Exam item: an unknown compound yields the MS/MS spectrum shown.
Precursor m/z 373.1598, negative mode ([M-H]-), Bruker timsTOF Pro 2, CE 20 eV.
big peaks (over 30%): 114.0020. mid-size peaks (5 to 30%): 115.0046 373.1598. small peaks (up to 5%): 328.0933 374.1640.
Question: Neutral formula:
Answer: C20H26N2O3S
Question: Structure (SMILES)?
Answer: Cc1csc(=O)n1CCC(=O)N1CCC(CCc2ccc(O)cc2)CC1
